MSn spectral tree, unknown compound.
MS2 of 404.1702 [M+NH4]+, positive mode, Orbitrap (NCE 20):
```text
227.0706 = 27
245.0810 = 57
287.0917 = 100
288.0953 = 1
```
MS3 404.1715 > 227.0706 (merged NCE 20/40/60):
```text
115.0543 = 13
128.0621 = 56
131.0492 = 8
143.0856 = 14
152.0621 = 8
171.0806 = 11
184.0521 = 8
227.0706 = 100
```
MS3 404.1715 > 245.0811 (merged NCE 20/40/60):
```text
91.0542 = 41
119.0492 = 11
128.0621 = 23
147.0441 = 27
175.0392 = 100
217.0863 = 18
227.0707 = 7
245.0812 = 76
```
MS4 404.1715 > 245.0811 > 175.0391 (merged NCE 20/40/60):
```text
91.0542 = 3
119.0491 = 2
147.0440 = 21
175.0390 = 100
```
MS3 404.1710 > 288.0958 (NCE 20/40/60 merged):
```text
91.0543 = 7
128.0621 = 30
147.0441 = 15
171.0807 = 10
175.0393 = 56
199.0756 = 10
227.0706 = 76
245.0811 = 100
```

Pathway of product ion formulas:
C21H26NO7+ -(C7H15NO4)-> C14H11O3+
C21H26NO7+ -(C7H13NO3)-> C14H13O4+ -(C4H6O)-> C10H7O3+
Question: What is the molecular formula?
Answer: C21H22O7
Question: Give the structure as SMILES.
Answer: c12ccc3c(c1oc(=O)cc2)C(OC(=O)C(C)=CC)C(OC(C)=O)C(C)(C)O3
